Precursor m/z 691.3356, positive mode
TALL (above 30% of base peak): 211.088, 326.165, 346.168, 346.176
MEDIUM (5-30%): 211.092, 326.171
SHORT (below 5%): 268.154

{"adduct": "[2M+H]+", "neutral_mass": "345.1653", "formula": "C19H21F2N3O", "groups": "urea; benzene ring; pyridine", "smiles": "CC1(C)C(CNC(=O)NCc2cccc(-c3cccnc3)c2)C1(F)F", "name": "3-[(2,2-difluoro-3,3-dimethylcyclopropyl)methyl]-1-{[3-(pyridin-3-yl)phenyl]methyl}urea", "instrument": "Bruker timsTOF Pro 2", "collision_energy": "40 eV", "ccs": "245.3"}
